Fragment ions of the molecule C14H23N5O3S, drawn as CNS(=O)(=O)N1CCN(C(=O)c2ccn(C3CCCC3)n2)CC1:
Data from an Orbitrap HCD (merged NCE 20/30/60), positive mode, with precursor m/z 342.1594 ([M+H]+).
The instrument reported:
high (above 30% of base peak): 95.0236 [C4H3N2O+] / 249.1711 [C13H21N4O+] | mid (5-30%): 113.0342 / 163.0865 [C9H11N2O+] / 181.0971 / 206.1289 [C11H16N3O+] / 342.1588 [C14H24N5O3S+] | low (below 5%): 69.0696 [C5H9+] / 138.0659 [C6H8N3O+]
